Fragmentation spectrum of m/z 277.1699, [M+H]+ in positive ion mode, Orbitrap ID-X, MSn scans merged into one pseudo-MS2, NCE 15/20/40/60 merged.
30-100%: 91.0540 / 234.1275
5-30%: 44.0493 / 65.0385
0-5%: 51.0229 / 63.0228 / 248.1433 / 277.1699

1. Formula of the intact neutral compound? C19H20N2
2. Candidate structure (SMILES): c1ccccc1Cn1c2c(c3ccccc31)CN(C)CC2
3. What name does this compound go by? Mebhydrolin
